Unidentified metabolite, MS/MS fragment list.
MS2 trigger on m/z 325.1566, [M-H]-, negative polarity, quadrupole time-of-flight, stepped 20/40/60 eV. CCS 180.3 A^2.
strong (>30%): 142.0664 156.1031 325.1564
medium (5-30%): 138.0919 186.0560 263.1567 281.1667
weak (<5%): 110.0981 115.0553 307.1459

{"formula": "C19H22N2O3", "groups": "carboxylic acid, amide, benzene ring, piperidine", "smiles": "O=C(O)CCC1CCCCN1C(=O)c1ccc(-c2ccccc2)[nH]1"}
